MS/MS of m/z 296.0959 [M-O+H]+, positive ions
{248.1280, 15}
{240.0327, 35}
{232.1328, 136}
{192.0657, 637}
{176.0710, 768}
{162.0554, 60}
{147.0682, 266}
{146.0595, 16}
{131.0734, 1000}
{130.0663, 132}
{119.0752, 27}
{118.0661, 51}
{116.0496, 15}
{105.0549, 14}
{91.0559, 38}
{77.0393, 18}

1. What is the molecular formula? C14H17NO5S
2. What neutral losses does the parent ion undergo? O2S (sulfur dioxide) to 232.1328
3. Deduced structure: CC(C(=O)N1CCS(=O)(=O)CC1C(=O)O)c1ccccc1
4. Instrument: Bruker timsTOF Pro 2
5. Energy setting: 20/40/60 eV combined
6. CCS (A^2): 169.8
